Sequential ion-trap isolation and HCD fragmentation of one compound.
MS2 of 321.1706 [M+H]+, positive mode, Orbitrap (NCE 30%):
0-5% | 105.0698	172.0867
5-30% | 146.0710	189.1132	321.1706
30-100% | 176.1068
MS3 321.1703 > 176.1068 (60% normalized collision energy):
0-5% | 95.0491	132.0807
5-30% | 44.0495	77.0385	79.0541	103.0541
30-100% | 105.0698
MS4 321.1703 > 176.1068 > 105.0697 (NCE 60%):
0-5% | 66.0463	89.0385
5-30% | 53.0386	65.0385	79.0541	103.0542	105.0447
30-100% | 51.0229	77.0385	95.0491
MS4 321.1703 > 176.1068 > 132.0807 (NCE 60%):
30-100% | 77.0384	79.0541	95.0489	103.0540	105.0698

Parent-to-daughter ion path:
C19H21N4O+ -(C8H7N3)-> C11H14NO+ -(C3H5NO)-> C8H9+
C19H21N4O+ -(C8H7N3)-> C11H14NO+ -(C2H4O)-> C9H10N+
{"formula": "C19H20N4O", "smiles": "Cc1cccc(CC(=O)NCCn2ccc(-c3ccccn3)n2)c1"}
